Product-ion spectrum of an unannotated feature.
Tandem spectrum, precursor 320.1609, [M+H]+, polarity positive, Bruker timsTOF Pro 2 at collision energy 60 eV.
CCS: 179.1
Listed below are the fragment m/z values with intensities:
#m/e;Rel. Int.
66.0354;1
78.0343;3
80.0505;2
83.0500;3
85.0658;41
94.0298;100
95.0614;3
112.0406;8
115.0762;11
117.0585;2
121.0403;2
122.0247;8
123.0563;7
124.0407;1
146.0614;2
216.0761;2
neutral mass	319.1532
precursor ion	C16H22N3O4+
fragments	123.0563 C6H7N2O+; 122.0247 C6H4NO2+; 115.0762 C6H11O2+; 94.0298 C5H4NO+; 85.0658 C5H9O+
formula	C16H21N3O4
rdbe	8
groups	methoxy; pyridine
smiles	COC1(c2noc(-c3ncccc3OC(C)C)n2)CCOCC1
